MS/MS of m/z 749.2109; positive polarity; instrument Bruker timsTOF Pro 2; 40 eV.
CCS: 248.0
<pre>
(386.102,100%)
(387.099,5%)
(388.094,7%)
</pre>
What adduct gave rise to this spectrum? [2M+Na]+. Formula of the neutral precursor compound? C16H20F3NO3S.
